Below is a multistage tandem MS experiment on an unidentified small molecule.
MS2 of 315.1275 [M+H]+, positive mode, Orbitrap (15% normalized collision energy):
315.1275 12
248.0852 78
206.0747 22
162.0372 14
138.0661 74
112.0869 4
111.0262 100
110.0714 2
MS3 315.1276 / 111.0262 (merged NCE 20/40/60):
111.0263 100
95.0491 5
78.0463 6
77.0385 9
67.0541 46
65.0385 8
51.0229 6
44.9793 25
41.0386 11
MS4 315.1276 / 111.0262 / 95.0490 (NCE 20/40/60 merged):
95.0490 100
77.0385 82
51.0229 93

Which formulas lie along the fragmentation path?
C16H19N4OS+, minus C10H12N4O gives C6H7S+
formula: C16H18N4OS
smiles: Cc1n[nH]c(C)c1NC(=O)CC(c1ccsc1)n1cccc1
name: EiM08-39301
